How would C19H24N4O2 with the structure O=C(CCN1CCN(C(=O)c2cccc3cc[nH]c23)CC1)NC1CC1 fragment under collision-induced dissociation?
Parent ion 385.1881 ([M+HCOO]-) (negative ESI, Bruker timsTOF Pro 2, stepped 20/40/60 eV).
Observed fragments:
dominant, > 30 %:
228.115 [C13H14N3O-]	339.182 [C19H23N4O2-]
intermediate, 5–30 %:
116.049 [C8H6N-]
minor, ≤ 5 %:
159.057 [C9H7N2O-]	159.053	172.078 [C11H10NO-]
CCS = 189.3
